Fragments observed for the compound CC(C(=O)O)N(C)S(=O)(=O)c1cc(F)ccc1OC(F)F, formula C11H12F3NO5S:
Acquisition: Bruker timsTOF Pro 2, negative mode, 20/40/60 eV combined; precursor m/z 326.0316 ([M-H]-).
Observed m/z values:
91.018|2%
100.040|4%
111.025|100%
126.012|5%
161.022|19%
168.083|2%
174.987|5%
204.014|45%
224.984|36%
254.010|27%
326.031|11%
CCS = 167.3
